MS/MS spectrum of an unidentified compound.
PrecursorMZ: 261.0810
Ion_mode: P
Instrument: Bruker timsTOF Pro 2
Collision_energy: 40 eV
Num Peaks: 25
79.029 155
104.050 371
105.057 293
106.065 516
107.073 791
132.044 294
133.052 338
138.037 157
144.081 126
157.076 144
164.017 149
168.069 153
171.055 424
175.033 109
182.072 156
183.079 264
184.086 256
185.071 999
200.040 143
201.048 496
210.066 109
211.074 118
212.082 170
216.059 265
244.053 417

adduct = [M+H]+
formula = C12H12N4OS
smiles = Cc1cc(Sc2ncccn2)ccc1NC(N)=O
